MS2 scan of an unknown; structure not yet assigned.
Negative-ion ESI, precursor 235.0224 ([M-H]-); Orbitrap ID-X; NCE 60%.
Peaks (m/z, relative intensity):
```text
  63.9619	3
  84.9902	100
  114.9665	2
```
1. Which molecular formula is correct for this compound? C9H7F3O4
2. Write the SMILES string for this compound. COc1cccc(OC(F)(F)F)c1C(=O)O
3. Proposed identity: 2-methoxy-6-(trifluoromethoxy)benzoic acid
